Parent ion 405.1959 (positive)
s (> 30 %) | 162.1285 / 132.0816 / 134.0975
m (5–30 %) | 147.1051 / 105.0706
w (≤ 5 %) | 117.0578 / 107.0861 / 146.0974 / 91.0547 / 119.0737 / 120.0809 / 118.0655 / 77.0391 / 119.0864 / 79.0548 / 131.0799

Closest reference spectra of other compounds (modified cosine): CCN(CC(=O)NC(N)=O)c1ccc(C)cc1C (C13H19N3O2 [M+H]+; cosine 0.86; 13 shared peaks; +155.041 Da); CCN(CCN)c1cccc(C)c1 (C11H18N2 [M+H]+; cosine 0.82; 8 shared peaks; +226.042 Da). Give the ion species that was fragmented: [M+H]+. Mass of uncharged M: 404.1882. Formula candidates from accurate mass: C20H28N4O3S (+1.0 ppm), C17H35ClFO5P (-2.1 ppm), C18H25FN8S (-5.1 ppm); 113 CHNOPSFCl formulas within 10 ppm. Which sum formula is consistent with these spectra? C20H28N4O3S. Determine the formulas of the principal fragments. 162.1285 C11H16N+; 147.1051 C10H13N+; 134.0975 C9H12N+; 132.0816 C9H10N+; 105.0706 C8H9+. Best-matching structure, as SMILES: CCN(CC(=O)Nc1cc(C)nn1C1CCS(=O)(=O)C1)c1ccc(C)cc1C. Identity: 2-[(2,4-dimethylphenyl)(ethyl)amino]-N-[1-(1,1-dioxo-1lambda6-thiolan-3-yl)-3-methyl-1H-pyrazol-5-yl]acetamide. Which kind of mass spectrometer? Bruker timsTOF Pro 2. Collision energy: 60 eV. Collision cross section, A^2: 201.8.
